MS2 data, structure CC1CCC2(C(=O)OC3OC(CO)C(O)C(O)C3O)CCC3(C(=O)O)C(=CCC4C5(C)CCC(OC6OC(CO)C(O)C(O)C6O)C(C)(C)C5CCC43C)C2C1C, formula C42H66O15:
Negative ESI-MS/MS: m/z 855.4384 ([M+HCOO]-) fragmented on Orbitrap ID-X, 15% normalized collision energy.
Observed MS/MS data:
59.0135 143
71.0135 138
89.0240 355
101.0241 493
113.0241 432
119.0347 339
143.0346 190
161.0452 451
179.0556 792
603.3897 999
809.4308 216
